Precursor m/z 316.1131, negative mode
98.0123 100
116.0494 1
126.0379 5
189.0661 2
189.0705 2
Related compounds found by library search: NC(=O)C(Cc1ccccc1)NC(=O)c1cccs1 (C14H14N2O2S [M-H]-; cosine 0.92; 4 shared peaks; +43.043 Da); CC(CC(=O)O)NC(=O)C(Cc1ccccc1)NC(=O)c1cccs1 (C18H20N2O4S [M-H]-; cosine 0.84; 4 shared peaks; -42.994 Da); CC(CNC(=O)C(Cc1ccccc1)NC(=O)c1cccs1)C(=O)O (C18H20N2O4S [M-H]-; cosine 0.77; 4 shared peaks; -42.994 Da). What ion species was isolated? [M-H]-. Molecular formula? C16H19N3O2S. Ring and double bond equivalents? 9. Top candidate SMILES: CCCc1ncc(C(=O)NC(Cc2ccccc2)C(N)=O)s1. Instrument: Bruker timsTOF Pro 2. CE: 40 eV. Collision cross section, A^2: 180.0.
